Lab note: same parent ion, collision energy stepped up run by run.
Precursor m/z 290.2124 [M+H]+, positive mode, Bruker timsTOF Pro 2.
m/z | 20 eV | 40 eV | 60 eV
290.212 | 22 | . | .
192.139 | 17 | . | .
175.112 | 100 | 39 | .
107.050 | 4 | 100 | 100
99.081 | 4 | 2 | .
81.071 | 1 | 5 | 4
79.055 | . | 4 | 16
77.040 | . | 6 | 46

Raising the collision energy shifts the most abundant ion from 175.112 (C12H15O+) to 107.050 (C7H7O+).
FRAGMENTS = 192.139 C12H18NO+, 175.112 C12H15O+, 107.050 C7H7O+, 79.055 C6H7+, 77.040 C6H5+
FORMULA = C18H27NO2
SMILES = CC1(NCc2cccc(OC3CCCC3)c2)CCOCC1
